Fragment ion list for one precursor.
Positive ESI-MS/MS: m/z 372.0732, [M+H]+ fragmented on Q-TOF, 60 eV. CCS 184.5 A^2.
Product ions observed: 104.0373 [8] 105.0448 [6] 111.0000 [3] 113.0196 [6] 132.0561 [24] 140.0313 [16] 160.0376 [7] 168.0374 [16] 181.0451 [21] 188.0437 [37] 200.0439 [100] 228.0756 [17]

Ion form [M+H]+; neutral M computed as 372.0732 - 1.0073 = 371.0659.
The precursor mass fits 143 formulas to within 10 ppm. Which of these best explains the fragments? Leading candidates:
C13H15Cl2N7O2 -1.4 ppm, 100%
C11H10F5N5O4 +1.7 ppm, 100%
C16H13ClF3N3O2 +2.9 ppm, 100%
Both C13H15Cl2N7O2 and C16H13ClF3N3O2 rationalize the MS/MS pattern to the same extent, and the correct formula is C16H13ClF3N3O2 (+2.9 ppm, RDBE 10).
Diagnostic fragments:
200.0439 C8H5F3N3+, loss of C8H9ClO2
188.0437 C7H5F3N3+, loss of C9H9ClO2
132.0561 C7H6N3+, loss of C9H8ClF3O2
Bond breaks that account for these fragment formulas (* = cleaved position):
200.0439 *Cn1nc(C(F)(F)F)c2cnccc21
188.0437 *n1nc(C(F)(F)F)c2cnccc21
132.0561 *Cn1nc(*)c2cnccc21
Output: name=1-(4-chlorophenoxy)-3-[3-(trifluoromethyl)-1H-pyrazolo[4,3-c]pyridin-1-yl]propan-2-ol; formula=C16H13ClF3N3O2; smiles=OC(COc1ccc(Cl)cc1)Cn1nc(C(F)(F)F)c2cnccc21
FYI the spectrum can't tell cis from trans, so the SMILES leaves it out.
